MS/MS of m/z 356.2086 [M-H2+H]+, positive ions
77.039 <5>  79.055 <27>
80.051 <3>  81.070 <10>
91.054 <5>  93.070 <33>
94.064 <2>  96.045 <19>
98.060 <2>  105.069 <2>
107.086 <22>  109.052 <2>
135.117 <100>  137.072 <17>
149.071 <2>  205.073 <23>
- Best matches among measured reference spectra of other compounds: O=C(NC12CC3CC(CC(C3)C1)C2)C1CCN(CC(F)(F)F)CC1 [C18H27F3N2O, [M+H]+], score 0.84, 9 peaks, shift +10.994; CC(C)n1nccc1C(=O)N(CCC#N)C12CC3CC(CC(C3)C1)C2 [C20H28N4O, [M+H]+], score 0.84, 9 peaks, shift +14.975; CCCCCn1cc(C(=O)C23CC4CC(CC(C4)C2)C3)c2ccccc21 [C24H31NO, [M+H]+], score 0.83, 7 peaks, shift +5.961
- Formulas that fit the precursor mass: C19H27N5O2 (+1.4 ppm), C15H32FNO7 (+1.9 ppm), C13H32ClN5O4 (+7.5 ppm), C12H32N5O5P (+8.0 ppm); 30 CHNOPSFCl formulas within 10 ppm
- MolecularFormula: C19H27N5O2
- For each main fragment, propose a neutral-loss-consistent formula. 135.117 C10H15+, 93.070 C7H9+, 79.055 C6H7+
- Write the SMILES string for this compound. Cc1cc(Cn2nnc(C(=O)NC3CCC4CCCCC4C3)c2C)on1
- Instrument: Bruker timsTOF Pro 2
- CE: 40 eV
- Collision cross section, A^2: 191.6
